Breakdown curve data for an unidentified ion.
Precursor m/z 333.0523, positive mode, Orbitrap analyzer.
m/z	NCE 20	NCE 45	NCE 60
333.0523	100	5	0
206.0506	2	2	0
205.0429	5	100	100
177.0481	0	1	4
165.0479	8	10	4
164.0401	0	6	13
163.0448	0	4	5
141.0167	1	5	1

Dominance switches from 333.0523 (C16H14FN2OS2+) to 205.0429 (C10H9N2OS+) across the collision energy range.
Question: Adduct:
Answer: [M+H]+
Question: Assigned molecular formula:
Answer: C16H13FN2OS2
Question: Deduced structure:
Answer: Cc1nc2cc(NC(=O)CSc3ccc(F)cc3)ccc2s1
